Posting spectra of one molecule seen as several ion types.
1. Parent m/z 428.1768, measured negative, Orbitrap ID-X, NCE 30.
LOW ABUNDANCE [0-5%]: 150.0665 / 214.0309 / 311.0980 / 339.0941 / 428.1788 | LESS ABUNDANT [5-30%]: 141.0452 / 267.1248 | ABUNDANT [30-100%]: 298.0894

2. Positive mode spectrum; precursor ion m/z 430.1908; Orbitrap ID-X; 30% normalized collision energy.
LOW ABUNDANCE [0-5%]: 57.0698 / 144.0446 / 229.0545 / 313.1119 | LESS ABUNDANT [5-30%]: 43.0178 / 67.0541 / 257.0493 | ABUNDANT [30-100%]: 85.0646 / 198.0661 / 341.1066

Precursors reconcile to 429.1841 from 428.1768 as [M-H]-, 429.1835 from 430.1908 as [M+H]+.
1. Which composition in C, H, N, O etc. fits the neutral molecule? C21H27N5O3S
2. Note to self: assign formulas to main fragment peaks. from the [M-H]- precursor, 267.1248 C15H15N4O-
3. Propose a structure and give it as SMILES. COCCCNC(=O)CSc1nnc(-c2c[nH]c3ccccc23)n1CC1CCCO1
